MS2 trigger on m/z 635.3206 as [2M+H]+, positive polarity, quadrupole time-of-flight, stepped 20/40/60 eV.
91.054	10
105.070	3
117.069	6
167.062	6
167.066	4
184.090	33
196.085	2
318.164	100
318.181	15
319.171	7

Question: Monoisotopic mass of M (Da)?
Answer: 317.1562
Question: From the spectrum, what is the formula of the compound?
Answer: C17H23N3OS
Question: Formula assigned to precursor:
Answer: C34H47N6O2S2+
Question: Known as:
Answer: (3R)-3-phenyl-3-{[1-(1,3-thiazol-2-yl)piperidin-4-yl]amino}propan-1-ol
Question: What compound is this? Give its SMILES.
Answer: C(CO)C(NC1CCN(c2nccs2)CC1)c1ccccc1
